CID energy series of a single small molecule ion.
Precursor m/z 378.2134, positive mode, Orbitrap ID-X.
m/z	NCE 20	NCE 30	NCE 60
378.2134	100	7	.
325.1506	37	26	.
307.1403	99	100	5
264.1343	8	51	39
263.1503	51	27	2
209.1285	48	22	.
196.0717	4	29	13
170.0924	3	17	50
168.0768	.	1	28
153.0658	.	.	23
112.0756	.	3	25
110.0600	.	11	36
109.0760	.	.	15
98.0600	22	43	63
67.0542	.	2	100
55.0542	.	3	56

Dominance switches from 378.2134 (C18H28N5O4+) to 67.0542 (C5H7+) across the collision energy range.
Note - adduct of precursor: [M+H]+
Key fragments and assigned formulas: 307.1403 C14H19N4O4+; 264.1343 C13H18N3O3+; 263.1503 C13H19N4O2+; 209.1285 C11H17N2O2+; 196.0717 C8H10N3O3+; 170.0924 C7H12N3O2+; 168.0768 C7H10N3O2+; 153.0658 C7H9N2O2+
What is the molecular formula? C18H27N5O4
Structure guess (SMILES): O=C(C1CCN(C(=O)N2CCCC2)CC1)N1CCC(c2n[nH]c(=O)o2)CC1
